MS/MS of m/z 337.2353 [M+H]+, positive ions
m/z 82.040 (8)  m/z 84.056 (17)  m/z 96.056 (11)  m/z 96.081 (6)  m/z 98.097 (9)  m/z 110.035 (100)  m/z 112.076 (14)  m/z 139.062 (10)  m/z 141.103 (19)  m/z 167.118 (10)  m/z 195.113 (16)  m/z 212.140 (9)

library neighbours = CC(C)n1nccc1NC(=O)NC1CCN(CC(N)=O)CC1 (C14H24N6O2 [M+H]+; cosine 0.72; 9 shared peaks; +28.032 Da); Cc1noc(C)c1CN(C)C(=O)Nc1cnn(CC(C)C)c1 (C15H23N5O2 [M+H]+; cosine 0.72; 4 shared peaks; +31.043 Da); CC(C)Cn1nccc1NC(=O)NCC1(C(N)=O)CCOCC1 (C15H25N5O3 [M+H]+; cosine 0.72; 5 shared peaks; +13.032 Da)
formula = C16H28N6O2
fragments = 141.103 C7H13N2O+, 110.035 C4H4N3O+, 84.056 C3H6N3+
smiles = CC(C)n1nccc1NC(=O)NCCCN1CCC(C(N)=O)CC1
instrument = Bruker timsTOF Pro 2
collision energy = 60 eV
ccs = 186.1
